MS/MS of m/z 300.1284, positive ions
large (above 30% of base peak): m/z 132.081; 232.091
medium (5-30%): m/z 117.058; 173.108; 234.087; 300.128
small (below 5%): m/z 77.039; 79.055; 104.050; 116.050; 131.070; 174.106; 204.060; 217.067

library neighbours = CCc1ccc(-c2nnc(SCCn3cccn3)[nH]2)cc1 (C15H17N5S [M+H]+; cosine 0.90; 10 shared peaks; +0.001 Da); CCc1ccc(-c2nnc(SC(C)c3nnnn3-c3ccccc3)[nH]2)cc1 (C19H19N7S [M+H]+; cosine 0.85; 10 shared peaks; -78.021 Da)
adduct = [M+H]+
candidate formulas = C9H16F3N5O3 (+2.0 ppm), C15H17N5S (+2.2 ppm), C11H22FNO5S (+2.8 ppm), C17H15F2N3 (-7.6 ppm); 29 CHNOPSFCl formulas within 10 ppm
formula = C15H17N5S
fragments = 232.091 C12H14N3S+, 217.067 C11H11N3S+, 204.060 C10H10N3S+
groups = thioether, benzene ring, imidazole
smiles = CCc1ccc(-c2nnc(SCCn3ccnc3)[nH]2)cc1
instrument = Bruker timsTOF Pro 2
collision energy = stepped 20/40/60 eV
ccs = 176.5
